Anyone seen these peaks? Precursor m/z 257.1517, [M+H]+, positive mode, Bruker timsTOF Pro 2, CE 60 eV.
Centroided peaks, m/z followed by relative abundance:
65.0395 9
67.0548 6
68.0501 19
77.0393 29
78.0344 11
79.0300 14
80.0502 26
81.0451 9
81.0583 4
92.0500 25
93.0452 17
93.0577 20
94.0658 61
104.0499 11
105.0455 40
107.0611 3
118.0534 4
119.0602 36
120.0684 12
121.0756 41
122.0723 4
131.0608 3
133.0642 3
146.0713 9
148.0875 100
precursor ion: C13H17N6+
fragments: 148.0875 C8H10N3+; 121.0756 C7H9N2+; 120.0684 C7H8N2+; 119.0602 C7H7N2+; 105.0455 C6H5N2+; 104.0499 C7H6N+; 93.0452 C5H5N2+; 79.0300 C4H3N2+
formula: C13H16N6
groups: pyrimidine
smiles: Cc1nc(C2CN(c3cc(C4CC4)ncn3)C2)n[nH]1
